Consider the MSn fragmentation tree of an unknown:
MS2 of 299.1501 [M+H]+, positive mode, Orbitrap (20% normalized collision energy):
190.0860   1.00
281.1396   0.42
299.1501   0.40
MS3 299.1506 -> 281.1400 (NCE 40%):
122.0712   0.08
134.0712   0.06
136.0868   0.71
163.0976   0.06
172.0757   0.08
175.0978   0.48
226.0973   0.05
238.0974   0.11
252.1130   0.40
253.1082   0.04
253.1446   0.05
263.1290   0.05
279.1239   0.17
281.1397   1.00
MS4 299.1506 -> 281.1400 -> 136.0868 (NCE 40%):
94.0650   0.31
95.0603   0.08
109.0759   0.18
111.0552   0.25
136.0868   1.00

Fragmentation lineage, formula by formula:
C16H19N4O2+ -(H2O)-> C16H17N4O+ -(C9H7NO)-> C7H10N3+
Q: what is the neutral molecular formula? C16H18N4O2. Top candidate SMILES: C(CNc1ncc(C)cn1)N1Cc2ccccc2OCC1=O.
